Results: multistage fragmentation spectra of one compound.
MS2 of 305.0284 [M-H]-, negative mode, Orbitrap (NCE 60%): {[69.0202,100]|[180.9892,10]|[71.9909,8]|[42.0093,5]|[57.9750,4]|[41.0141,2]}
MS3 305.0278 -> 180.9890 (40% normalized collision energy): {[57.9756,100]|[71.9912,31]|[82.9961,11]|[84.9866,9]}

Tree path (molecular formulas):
C11H9N6OS2- -(C4H4N4O)-> C7H5N2S2-
1. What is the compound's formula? C11H10N6OS2
2. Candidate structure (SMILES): c1nnnn1CCC(=O)Nc1nc(-c2cccs2)cs1
